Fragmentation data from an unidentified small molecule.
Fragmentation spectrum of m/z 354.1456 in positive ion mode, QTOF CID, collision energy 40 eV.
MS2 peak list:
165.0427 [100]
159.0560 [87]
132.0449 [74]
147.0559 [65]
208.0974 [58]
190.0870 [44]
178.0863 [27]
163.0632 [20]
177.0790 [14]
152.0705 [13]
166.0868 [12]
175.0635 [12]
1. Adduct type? [M+H]+
2. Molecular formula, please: C19H19N3O4
3. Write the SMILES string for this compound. COc1ccc(OC)c(NC(=O)CCn2ncc(=O)c3ccccc32)c1
